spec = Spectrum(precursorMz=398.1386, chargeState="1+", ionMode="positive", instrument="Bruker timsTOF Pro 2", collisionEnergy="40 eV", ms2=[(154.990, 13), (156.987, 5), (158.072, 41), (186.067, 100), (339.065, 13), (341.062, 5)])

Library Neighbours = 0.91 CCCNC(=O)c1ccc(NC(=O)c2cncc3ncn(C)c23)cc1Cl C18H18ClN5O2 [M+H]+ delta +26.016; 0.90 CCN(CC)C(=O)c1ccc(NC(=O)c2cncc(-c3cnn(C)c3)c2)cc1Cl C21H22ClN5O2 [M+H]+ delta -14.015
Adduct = [M+H]+
Formula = C20H20ClN5O2
Fragments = 339.065 C17H12ClN4O2+, 158.072 C9H8N3+
Name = N-[3-chloro-4-(propylcarbamoyl)phenyl]-5-(1-methyl-1H-pyrazol-4-yl)pyridine-3-carboxamide
Smiles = c1(C(=O)Nc2ccc(C(=O)NCCC)c(Cl)c2)cncc(-c2cnn(C)c2)c1
